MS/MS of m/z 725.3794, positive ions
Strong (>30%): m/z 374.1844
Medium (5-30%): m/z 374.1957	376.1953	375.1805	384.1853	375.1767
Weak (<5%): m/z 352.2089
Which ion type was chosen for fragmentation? [2M+Na]+. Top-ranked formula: C21H25N3O2. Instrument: Bruker timsTOF Pro 2. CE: 40 eV. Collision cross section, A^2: 277.5.
